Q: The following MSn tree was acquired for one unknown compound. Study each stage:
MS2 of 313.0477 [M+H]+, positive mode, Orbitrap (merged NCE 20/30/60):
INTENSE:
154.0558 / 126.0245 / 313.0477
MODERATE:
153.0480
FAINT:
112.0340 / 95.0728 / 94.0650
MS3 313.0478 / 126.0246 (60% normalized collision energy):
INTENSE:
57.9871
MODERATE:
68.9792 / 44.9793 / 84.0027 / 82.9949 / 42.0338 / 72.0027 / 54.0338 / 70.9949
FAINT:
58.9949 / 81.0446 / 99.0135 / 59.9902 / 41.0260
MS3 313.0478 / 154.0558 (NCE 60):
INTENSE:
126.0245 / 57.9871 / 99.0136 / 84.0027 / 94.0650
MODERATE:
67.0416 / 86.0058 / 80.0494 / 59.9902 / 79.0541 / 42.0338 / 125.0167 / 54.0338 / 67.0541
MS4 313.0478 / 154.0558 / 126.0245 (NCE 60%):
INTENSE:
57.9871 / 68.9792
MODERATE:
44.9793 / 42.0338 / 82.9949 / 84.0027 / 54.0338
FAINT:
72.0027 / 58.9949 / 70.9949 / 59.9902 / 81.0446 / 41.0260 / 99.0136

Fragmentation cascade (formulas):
C13H14FN2O2S2+, minus C8H8FO2S gives C5H6N2S+
C13H14FN2O2S2+, minus C6H4FO2S gives C7H10N2S+, minus C2H4 gives C5H6N2S+
Q: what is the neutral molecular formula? C13H13FN2O2S2
Compound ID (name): 4-fluoro-N-(4,5,6,7-tetrahydro-1,3-benzothiazol-2-yl)benzenesulfonamide
Structure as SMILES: O=S(=O)(Nc1nc2c(s1)CCCC2)c1ccc(F)cc1
